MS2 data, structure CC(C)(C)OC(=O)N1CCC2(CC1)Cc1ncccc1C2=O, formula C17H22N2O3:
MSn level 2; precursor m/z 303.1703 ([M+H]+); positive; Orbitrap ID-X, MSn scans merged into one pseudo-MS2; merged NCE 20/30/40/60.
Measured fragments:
143.0729 8 C10H9N+
144.0807 13 C10H10N+
146.0963 11 C10H12N+
147.0678 8 C9H9NO+
156.0806 10 C11H10N+
174.0913 27 C11H12NO+
185.1073 19 C12H13N2+
186.0913 11 C12H12NO+
203.1178 61 C12H15N2O+
229.0973 11 C13H13N2O2+
247.1077 100 C13H15N2O3+
303.1703 38 C17H23N2O3+
